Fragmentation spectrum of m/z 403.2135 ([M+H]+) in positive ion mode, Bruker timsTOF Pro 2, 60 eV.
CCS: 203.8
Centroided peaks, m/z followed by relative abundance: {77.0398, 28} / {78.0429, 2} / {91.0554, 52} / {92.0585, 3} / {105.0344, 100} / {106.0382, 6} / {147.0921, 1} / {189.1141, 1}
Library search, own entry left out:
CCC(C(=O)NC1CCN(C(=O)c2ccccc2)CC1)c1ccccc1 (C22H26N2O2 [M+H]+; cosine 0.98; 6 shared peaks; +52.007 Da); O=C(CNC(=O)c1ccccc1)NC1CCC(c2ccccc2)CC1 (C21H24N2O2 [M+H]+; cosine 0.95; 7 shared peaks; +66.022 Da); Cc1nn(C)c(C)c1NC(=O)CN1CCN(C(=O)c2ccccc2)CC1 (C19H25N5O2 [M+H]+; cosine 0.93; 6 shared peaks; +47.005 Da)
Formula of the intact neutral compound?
C24H26N4O2
Index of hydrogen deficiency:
14
Substructures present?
amide; benzene ring; piperidine; pyrazole
Structure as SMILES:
CC1(C(=O)Nc2cnn(Cc3ccccc3)c2)CCCN(C(=O)c2ccccc2)C1
